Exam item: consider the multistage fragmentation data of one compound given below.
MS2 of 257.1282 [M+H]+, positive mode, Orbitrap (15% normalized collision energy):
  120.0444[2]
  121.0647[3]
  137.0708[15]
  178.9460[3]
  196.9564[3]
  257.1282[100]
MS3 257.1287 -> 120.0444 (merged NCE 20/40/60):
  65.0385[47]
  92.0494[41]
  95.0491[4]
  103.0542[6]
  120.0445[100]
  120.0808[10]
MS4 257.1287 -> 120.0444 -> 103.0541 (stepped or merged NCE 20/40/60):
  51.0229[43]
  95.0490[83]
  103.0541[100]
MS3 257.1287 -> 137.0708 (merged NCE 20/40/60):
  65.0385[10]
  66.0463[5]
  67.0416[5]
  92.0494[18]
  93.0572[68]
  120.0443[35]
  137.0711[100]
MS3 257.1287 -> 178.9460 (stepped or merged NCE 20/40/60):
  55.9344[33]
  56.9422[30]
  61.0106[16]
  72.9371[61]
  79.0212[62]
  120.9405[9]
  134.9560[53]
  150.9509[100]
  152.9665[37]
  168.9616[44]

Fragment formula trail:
C15H17N2O2+ -(C8H11NO)-> C7H6NO+
C15H17N2O2+ -(C8H8O)-> C7H9N2O+
Question: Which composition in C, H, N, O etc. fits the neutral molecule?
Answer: C15H16N2O2
Question: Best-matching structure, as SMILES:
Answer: O=C(Cc1cccnc1)NC(CO)c1ccccc1
